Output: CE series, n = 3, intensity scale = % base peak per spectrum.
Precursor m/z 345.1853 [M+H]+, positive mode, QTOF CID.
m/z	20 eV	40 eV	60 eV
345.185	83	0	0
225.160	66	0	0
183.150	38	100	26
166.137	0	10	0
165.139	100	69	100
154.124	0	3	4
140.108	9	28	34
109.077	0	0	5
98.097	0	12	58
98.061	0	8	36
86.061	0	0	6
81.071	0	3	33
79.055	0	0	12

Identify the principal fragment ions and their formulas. 225.160 C12H21N2O2+; 183.150 C10H19N2O+; 165.139 C10H17N2+; 140.108 C8H14NO+; 98.097 C6H12N+; 98.061 C5H8NO+; 81.071 C6H9+; 79.055 C6H7+
Suggest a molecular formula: C16H28N2O4S
Can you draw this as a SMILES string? CC(C)(C)S(=O)(=O)CC(=O)N1CCCCC1CN1CCCC1=O
Identified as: 1-({1-[2-(2-methylpropane-2-sulfonyl)acetyl]piperidin-2-yl}methyl)pyrrolidin-2-one
